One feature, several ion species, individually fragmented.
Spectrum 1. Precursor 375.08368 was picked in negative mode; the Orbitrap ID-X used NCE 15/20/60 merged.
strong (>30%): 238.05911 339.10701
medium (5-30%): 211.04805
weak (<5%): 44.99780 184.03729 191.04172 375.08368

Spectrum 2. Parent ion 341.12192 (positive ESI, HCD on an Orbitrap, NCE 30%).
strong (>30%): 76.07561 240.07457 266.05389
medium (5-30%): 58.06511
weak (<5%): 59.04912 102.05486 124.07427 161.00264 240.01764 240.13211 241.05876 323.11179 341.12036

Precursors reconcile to 340.1143 from 375.08368 as [M+Cl]-, 340.1146 from 341.12192 as [M+H]+.
Question: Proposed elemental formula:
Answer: C15H15F3N4O2
Question: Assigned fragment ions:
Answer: from the [M+Cl]- precursor, 339.10701 C15H14F3N4O2-, 238.05911 C11H7F3N3-
Question: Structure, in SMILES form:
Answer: CC(CO)NC(=O)Nc1cnc(-c2cccc(C(F)(F)F)c2)cn1
